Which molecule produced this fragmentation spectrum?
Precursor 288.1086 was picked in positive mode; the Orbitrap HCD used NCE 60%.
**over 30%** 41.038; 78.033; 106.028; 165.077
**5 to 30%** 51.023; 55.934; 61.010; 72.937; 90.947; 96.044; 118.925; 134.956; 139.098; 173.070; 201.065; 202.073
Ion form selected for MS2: [M+H]+. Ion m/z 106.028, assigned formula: C6H4NO+. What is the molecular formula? C13H13N5O3. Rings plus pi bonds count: 10. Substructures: carboxylic acid; amide; pyridine. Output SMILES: Cc1nnc(NC(=O)c2ccc(C(=O)O)nc2)n1C1CC1.
